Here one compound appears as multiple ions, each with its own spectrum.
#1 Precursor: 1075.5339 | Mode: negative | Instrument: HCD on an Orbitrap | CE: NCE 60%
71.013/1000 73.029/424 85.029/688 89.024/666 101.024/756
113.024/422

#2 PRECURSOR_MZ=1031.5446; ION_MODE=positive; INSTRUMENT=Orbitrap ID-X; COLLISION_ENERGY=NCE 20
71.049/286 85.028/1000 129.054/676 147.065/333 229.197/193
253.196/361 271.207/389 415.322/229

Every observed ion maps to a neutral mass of 1030.5357 from 1075.5339 as [M+HCOO]-; 1030.5373 from 1031.5446 as [M+H]+.
{"formula": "C51H82O21", "fragments": "from the [M+HCOO]- precursor, 101.024 C4H5O3-; 89.024 C3H5O3-; 85.029 C4H5O2-; 73.029 C3H5O2-; 71.013 C3H3O2-", "smiles": "CC1=C(CCC(C)COC2OC(CO)C(O)C(O)C2O)OC2CC3C4CC=C5CC(OC6OC(CO)C(OC7OC(C)C(O)C(O)C7O)C(O)C6OC6OC(C)C(O)C(O)C6O)CCC5(C)C4CCC3(C)C12", "name": "Pseudoprotodioscin", "reported_from": "Smilax china, Dioscorea panthaica, Smilax stans, Asparagus cochinchinensis, among others"}
